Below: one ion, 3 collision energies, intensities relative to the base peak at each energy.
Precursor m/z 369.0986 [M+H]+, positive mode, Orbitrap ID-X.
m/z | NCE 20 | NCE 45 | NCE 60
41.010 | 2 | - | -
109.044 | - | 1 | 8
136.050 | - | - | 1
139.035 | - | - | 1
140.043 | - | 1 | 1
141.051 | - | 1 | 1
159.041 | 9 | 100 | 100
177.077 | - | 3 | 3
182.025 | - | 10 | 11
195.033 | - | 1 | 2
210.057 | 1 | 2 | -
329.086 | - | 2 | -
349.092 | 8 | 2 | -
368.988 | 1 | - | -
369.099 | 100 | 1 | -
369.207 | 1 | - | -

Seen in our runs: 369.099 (C16H16F3N4OS+) tops the low-energy scan, 159.041 (C8H6F3+) tops the high-energy scan.
Formula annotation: C16H15F3N4OS
Compound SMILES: c1(SCc2cccc(C(F)(F)F)c2)n[nH]c2nc(=O)cc(CCC)n12
